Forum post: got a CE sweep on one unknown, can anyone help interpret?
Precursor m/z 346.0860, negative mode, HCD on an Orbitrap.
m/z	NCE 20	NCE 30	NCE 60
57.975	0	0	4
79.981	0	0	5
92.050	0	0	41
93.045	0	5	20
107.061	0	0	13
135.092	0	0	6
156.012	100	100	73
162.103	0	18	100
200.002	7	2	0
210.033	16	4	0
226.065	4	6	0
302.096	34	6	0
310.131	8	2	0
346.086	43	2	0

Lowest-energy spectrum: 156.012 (C6H6NO2S-) on top. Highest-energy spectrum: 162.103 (C9H12N3-) on top.
1. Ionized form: [M-H]-
2. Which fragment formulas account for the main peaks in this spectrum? 302.096 C15H16N3O2S-, 210.033 C8H8N3O2S-, 162.103 C9H12N3-, 156.012 C6H6NO2S-, 107.061 C6H7N2-, 93.045 C5H5N2-, 92.050 C6H6N-
3. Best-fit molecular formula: C16H17N3O4S
4. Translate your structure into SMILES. Cc1ncc2c(n1)CCC(NS(=O)(=O)c1cccc(C(=O)O)c1)C2
